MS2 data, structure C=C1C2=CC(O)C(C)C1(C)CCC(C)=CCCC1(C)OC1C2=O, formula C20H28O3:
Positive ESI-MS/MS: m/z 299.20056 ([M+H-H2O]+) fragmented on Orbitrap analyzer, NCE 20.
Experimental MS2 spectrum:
5 to 30% at m/z 281.19076 [C20H25O+], 173.13258, 253.19545 [C19H25+], 95.08539, 271.20654 [C19H27O+], 225.16467 [C17H21+], 171.11699, 271.17078 [C18H23O2+], 263.17975 [C20H23+], 159.11693.
over 30% at m/z 299.20148 [C20H27O2+].
